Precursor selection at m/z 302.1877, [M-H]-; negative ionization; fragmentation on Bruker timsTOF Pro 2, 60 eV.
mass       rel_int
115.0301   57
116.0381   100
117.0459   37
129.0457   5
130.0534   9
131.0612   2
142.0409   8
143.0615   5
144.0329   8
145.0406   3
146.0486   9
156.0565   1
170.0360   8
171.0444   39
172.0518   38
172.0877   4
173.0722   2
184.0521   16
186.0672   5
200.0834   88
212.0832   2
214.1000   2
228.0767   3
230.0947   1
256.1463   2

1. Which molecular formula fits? C17H25N3O2
2. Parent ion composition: C17H24N3O2-
3. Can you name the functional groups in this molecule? amide; alcohol; benzene ring; imidazole
4. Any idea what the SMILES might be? n1c(CO)[nH]c2ccc(C(=O)N(CC)CC(CC)CC)cc12
